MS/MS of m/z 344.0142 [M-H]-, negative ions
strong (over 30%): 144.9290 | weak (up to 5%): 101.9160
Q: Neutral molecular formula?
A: C13H16BrNO5
Q: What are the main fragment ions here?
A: 144.9290 C4H2BrO-
Q: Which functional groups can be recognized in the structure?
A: carboxylic acid; amide; furan; aryl bromide
Q: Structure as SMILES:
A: O=C(O)CCN(CC1CCCO1)C(=O)c1occc1Br
Q: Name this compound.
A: 3-[1-(3-bromofuran-2-yl)-N-[(oxolan-2-yl)methyl]formamido]propanoic acid
Q: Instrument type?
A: Bruker timsTOF Pro 2
Q: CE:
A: 40 eV
Q: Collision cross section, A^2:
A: 193.2
